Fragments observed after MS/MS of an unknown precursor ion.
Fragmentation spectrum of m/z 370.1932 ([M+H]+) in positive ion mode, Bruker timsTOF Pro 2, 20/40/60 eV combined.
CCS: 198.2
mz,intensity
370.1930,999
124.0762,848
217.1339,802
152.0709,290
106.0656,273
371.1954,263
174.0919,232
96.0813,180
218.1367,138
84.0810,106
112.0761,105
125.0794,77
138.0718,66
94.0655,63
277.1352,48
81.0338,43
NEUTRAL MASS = 369.1853
FRAGMENTS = 217.1339 C13H17N2O+; 152.0709 C8H10NO2+; 138.0718 C8H9FN+; 124.0762 C7H10NO+; 112.0761 C6H10NO+; 106.0656 C7H8N+; 96.0813 C6H10N+; 84.0810 C5H10N+
FORMULA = C21H24FN3O2
RDBE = 11
GROUPS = amide; tertiary amine; benzene ring; piperidine; aryl fluoride
NAME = 1-{[(5-fluoro-2-methylphenyl)carbamoyl]methyl}-N-phenylpiperidine-4-carboxamide
SMILES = Cc1ccc(F)cc1NC(=O)CN1CCC(C(=O)Nc2ccccc2)CC1
